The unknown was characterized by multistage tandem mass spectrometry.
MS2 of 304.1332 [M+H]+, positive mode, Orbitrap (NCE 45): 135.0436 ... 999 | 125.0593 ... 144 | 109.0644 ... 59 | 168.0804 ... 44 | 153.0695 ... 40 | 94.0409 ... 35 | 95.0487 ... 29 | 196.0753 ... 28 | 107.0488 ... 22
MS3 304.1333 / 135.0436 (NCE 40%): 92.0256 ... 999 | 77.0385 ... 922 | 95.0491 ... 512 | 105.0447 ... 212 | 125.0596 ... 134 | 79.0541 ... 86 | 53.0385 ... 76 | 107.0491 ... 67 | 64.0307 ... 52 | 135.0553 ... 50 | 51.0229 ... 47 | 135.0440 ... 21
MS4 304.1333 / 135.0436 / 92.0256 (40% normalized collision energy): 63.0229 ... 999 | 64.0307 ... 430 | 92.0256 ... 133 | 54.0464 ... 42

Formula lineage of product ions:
C20H18NO2+, minus C12H11N gives C8H7O2+, minus C2H3O gives C6H4O+
Which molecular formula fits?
C20H17NO2
Which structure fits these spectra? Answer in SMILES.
COc1cccc(C(=O)Nc2cccc(-c3ccccc3)c2)c1
Name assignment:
N-[1,1'-biphenyl]-3-yl-3-methoxybenzamide
